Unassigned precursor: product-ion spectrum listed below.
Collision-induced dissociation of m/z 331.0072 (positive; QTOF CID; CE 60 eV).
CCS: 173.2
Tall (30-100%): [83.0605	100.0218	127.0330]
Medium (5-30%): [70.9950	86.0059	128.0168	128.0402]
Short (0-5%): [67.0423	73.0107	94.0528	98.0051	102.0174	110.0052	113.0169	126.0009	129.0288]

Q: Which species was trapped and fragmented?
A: [M+H]+
Q: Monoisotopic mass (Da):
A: 329.9997
Q: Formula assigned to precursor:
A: C13H13Cl2N2O2S+
Q: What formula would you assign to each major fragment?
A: 128.0402 C5H8N2S+, 128.0168 C5H6NOS+, 127.0330 C5H7N2S+, 126.0009 C5H4NOS+, 113.0169 C4H5N2S+, 100.0218 C4H6NS+, 86.0059 C3H4NS+
Q: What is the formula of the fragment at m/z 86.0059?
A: C3H4NS+
Q: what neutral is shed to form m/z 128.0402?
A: C8H5Cl2O2
Q: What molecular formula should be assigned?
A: C13H12Cl2N2O2S
Q: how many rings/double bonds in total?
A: 8
Q: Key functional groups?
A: amide, benzene ring, thiazole, aryl chloride
Q: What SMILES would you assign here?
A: c1cc(OCc2csc(N(C)C(C)=O)n2)cc(Cl)c1Cl
